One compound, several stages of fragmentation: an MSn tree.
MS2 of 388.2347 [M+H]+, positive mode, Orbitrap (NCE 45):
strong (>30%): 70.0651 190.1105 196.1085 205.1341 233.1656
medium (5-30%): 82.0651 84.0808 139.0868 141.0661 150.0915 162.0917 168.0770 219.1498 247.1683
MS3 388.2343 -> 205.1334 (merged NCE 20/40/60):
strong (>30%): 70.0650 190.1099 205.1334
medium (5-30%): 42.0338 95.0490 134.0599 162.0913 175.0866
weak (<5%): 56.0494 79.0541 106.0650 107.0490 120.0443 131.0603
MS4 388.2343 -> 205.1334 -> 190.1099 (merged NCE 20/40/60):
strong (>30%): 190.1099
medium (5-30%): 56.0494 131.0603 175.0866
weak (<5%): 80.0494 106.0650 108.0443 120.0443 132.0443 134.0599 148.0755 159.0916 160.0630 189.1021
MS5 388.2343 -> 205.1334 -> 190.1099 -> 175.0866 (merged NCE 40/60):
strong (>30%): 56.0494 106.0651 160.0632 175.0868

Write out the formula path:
C20H30N5O3+ -(C8H13N3O2)-> C12H17N2O+ -(CH3)-> C11H14N2O+ -(CH3)-> C10H11N2O+
Q: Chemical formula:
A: C20H29N5O3
Q: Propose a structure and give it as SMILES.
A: C1CN(c2ccccc2OC)CCN1CCCNc1cc(=O)n(C)c(=O)n1C
Q: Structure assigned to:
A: urapidil
